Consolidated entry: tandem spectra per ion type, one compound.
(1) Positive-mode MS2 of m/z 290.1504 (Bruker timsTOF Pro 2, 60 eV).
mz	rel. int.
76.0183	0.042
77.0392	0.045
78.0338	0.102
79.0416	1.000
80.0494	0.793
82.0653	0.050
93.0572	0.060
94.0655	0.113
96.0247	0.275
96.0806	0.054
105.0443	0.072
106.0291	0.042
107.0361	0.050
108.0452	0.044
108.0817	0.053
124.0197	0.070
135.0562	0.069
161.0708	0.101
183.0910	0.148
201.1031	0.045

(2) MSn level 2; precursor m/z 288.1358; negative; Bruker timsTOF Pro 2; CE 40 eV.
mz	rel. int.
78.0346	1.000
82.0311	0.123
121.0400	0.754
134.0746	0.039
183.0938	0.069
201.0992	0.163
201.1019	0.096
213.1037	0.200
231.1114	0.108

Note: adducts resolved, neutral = 289.1431 from 290.1504 as [M+H]+; 289.1431 from 288.1358 as [M-H]-.
1. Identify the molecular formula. C15H19N3O3
2. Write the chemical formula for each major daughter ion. from the [M+H]+ precursor, 183.0910 C12H11N2+; 94.0655 C6H8N+; 80.0494 C5H6N+; 79.0416 C5H5N+; 78.0338 C5H4N+
3. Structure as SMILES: CNC(=O)C12CCOCC1CN(C(=O)c1ccncc1)C2
